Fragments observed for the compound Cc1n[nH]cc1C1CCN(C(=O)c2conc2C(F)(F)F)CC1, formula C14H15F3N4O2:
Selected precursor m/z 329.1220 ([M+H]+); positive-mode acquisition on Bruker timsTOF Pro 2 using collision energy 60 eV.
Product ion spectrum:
large, above 30% of base peak: 163.9960 [C5HF3NO2+]; 108.0064 [C3HF3N+]; 84.0818 [C5H10N+]; 68.9956 [CF3+]
medium, 5-30%: 136.0012 [C4HF3NO+]; 121.0767; 121.0038 [C5HN2O2+]; 115.9948; 109.0768; 95.0613; 94.0655 [C6H8N+]; 83.0611 [C4H7N2+]
small, below 5%: 107.0606 [C6H7N2+]; 82.0660 [C5H8N+]; 80.0505
